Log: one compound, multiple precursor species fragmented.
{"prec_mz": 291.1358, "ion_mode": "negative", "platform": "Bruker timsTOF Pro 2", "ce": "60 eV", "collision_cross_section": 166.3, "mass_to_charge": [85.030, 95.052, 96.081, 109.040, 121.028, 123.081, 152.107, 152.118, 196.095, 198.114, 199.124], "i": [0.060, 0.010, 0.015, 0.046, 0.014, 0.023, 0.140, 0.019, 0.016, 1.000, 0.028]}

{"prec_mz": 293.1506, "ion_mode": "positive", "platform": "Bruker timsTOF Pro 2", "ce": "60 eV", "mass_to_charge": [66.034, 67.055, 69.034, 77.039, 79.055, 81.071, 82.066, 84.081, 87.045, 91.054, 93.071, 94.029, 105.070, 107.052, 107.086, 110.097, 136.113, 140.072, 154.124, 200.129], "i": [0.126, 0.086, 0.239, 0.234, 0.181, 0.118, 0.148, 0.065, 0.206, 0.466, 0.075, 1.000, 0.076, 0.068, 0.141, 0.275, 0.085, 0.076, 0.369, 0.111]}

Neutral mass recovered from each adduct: 292.1431 from 291.1358 as [M-H]-; 292.1433 from 293.1506 as [M+H]+.
- Deduce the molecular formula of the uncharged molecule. C15H20N2O4
- Determine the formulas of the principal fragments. from the [M-H]- precursor, 198.114 C10H16NO3-; 152.107 C9H14NO-; 109.040 C5H5N2O-; 85.030 C4H5O2-
- 2D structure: O=C(O)C1CCC(C2CCN(C(=O)c3ccc[nH]3)CC2)O1
- Identify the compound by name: (2R,5S)-5-[1-(1H-pyrrole-2-carbonyl)piperidin-4-yl]oxolane-2-carboxylic acid
